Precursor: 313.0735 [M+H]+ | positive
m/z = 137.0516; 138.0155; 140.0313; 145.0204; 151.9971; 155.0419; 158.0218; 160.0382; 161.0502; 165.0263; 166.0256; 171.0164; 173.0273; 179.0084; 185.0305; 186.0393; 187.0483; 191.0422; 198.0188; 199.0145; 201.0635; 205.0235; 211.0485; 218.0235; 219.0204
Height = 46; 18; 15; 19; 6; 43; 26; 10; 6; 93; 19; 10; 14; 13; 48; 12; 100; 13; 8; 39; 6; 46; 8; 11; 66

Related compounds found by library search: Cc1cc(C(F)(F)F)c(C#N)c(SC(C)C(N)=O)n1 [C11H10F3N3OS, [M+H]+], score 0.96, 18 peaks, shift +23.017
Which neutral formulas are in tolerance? C12H18F2O3S2 (-1.0 ppm), C13H11F3N4S (+1.8 ppm), C7H13F5N4O2S (-5.5 ppm), C9H13F5O6 (+9.6 ppm); 73 CHNOPSFCl formulas within 10 ppm
Which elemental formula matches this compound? C13H11F3N4S
Assign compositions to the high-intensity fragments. 219.0204 C8H6F3N2S+, 205.0235 C10H6FN2S+, 199.0145 C8H5F2N2S+, 187.0483 C8H6F3N2+, 165.0263 C8H3F2N2+
Degree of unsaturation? 9
Which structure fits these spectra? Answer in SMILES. Cc1cc(C(F)(F)F)c(C#N)c(SCCn2ccnc2)n1
Instrument: Bruker timsTOF Pro 2
Energy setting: 60 eV
Collision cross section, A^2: 167.7
